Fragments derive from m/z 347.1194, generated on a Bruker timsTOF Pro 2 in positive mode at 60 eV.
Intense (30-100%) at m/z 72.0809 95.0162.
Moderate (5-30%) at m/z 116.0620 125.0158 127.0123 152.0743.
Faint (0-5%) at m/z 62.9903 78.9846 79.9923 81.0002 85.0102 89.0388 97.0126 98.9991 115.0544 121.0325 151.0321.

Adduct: [M+H]+
Candidate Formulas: C15H23ClN2O3S (+1.0 ppm), C18H16F2N2O3 (-2.2 ppm), C13H19FN4O4S (+2.9 ppm), C17H24Cl2O3 (+5.4 ppm), C10H15FN8O5 (-8.1 ppm); 88 CHNOPSFCl formulas within 10 ppm
Formula: C15H23ClN2O3S
Diagnostic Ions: 125.0158 = chlorobenzyl
Smiles: CC(CS(C)(=O)=O)N(C)C(=O)NCCCc1ccc(Cl)cc1
Name: 1-[3-(4-chlorophenyl)propyl]-3-(1-methanesulfonylpropan-2-yl)-3-methylurea
